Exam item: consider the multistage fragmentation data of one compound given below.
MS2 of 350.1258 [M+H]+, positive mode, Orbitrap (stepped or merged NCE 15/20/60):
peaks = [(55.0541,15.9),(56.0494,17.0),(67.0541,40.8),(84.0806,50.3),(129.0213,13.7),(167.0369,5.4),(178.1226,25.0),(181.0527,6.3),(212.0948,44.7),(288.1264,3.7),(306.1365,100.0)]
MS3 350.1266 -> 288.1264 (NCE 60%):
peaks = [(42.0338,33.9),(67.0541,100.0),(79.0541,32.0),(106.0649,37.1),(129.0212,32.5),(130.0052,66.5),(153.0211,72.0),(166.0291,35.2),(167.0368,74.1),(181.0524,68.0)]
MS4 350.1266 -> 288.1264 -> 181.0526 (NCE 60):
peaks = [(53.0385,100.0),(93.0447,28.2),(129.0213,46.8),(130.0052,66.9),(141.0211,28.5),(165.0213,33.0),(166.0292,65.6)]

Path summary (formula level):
C17H21ClN3O3+ -(CH2O3)-> C16H19ClN3+ -(C7H9N)-> C9H10ClN2+
{"formula": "C17H20ClN3O3", "smiles": "O=C(O)C1(C(=O)N2CCC(Nc3ncccc3Cl)CC2)CC=CC1"}
